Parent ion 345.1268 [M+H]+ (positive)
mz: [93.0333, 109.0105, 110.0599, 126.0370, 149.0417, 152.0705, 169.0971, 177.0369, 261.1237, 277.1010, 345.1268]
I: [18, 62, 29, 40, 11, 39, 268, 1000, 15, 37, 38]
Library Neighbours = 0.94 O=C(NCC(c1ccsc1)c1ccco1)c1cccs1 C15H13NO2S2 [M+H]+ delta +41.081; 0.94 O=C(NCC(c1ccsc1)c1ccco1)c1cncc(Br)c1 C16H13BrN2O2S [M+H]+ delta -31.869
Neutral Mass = 344.1195
Formula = C18H20N2O3S
Fragments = 177.0369 C10H9OS+; 169.0971 C8H13N2O2+; 109.0105 C6H5S+
Smiles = Cc1noc(C)c1CCC(=O)NCC(c1ccsc1)c1ccco1
Instrument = Orbitrap ID-X
Collision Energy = NCE 20%
